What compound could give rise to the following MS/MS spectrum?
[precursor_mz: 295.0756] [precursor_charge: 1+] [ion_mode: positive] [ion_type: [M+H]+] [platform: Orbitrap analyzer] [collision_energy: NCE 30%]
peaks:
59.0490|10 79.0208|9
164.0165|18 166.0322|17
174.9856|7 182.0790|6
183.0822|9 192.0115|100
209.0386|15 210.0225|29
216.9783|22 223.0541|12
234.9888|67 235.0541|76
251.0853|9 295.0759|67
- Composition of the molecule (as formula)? C13H14N2O4S
- Which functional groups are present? carboxylic acid; amide; furan; thiazole
- Connectivity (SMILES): Cc1sc(-c2ccco2)nc1C(=O)N(C)C(C)C(=O)O
